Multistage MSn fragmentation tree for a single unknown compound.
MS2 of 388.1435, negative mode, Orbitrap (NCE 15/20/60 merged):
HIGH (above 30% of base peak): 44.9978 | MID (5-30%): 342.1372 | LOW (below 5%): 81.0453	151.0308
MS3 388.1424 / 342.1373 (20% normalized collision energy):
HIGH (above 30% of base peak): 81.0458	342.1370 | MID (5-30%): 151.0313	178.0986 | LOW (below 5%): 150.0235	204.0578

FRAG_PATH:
C18H19FN5O4-, minus CH2O2 gives C17H17FN5O2-
1. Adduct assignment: [M+HCOO]-
2. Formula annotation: C17H18FN5O2
3. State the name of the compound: N-[1-(4-fluoro-1,3-benzoxazol-2-yl)piperidin-4-yl]-1-methyl-1H-pyrazole-4-carboxamide
4. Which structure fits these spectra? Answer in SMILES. Cn1cc(C(=O)NC2CCN(c3nc4c(F)cccc4o3)CC2)cn1
